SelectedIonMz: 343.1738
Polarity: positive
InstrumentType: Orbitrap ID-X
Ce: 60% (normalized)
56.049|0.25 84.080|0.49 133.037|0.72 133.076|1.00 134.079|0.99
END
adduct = [M+Na]+
candidate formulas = C14H26F2N4S (-0.1 ppm), C16H24N4O3 (-0.8 ppm), C9H24N10OS (-3.0 ppm); 11 CHNOPSFCl formulas within 5 ppm
formula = C16H24N4O3
fragments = 133.076 C8H9N2+, 133.037 C5H6N2NaO+, 84.080 C5H10N+
smiles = Cc1cnc(OC2CCN(C(=O)NCC3CCCO3)CC2)nc1
